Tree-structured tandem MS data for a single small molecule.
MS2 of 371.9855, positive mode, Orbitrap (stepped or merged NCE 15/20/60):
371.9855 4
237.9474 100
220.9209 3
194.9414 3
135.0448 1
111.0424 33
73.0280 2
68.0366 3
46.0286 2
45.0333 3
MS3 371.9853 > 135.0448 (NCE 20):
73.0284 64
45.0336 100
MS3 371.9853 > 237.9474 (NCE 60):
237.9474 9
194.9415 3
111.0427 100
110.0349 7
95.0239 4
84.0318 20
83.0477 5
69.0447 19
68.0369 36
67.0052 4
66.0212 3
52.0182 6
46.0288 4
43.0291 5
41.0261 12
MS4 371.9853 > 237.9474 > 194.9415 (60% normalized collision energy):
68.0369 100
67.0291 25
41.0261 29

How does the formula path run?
C9H12FIN3O4+ -(C4H4IN3O)-> C5H8FO3+
C9H12FIN3O4+ -(C5H7FO3)-> C4H5IN3O+ -(CHNO)-> C3H4IN2+
{"adduct": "[M+H]+", "formula": "C9H11FIN3O4", "name": "Fiacitabine", "smiles": "C1(n2cc(I)c(N)nc2=O)OC(CO)C(O)C1F"}
